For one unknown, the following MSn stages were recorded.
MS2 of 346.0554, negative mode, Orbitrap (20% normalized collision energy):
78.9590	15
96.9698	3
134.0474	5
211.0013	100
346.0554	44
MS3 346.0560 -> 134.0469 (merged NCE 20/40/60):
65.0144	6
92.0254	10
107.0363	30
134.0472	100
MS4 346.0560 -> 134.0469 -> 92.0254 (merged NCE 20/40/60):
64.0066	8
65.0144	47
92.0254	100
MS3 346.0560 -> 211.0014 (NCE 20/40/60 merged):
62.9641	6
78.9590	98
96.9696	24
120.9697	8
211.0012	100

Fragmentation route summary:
C10H13N5O7P- -(C5H9O7P)-> C5H4N5- -(CH2N2)-> C4H2N3-
C10H13N5O7P- -(C5H5N5)-> C5H8O7P-
- Precursor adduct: [M-H]-
- Candidate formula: C10H14N5O7P
- Which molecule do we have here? 3'-Adenylic acid
- Connectivity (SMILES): Nc1ncnc2c1ncn2C1OC(CO)C(OP(=O)(O)O)C1O
- Most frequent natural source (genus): Homo
